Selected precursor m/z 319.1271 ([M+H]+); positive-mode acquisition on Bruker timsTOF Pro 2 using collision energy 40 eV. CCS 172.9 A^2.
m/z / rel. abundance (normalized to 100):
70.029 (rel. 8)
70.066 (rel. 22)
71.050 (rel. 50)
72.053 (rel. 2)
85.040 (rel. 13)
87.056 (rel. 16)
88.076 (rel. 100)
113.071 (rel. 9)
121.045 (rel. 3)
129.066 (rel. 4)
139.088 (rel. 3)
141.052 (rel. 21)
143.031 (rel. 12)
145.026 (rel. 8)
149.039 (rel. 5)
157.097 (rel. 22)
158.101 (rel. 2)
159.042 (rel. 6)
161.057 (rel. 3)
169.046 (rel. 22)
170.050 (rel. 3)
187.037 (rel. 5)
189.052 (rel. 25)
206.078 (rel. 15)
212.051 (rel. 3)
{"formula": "C14H17F3N2O3", "groups": "urea; benzene ring; trifluoromethyl", "smiles": "O=C(NCCOc1ccc(C(F)(F)F)cc1)NC1CCOC1"}
